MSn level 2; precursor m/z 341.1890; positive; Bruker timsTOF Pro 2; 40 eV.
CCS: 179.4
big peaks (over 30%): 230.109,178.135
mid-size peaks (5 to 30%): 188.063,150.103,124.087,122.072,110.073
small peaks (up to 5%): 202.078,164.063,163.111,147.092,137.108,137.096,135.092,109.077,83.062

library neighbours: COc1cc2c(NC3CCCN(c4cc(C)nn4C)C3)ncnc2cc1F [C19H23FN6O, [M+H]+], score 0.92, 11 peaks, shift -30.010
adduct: [M+H]+
candidate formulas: C15H30FO5P (+0.7 ppm), C18H21FN6 (+1.6 ppm), C15H25FN6S (-8.3 ppm); 41 CHNOPSFCl formulas within 10 ppm
formula: C18H21FN6
precursor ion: C18H22FN6+
groups: benzene ring, piperidine, pyrazole, pyrimidine, aryl fluoride
smiles: c1ccc(F)c2c(NC3CCCN(c4cc(C)nn4C)C3)ncnc12
